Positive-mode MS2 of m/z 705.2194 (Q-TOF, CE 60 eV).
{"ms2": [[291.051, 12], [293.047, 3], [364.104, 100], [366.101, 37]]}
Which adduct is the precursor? [2M+Na]+. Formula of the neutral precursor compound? C15H20ClN3O4. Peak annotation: 291.051 C12H13ClN2NaO3+. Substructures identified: amide; alcohol; methoxy; pyridine; piperidine; aryl chloride. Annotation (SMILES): COc1ncc(C(=O)N2CCCC(O)(CC(=O)NC)C2)cc1Cl.
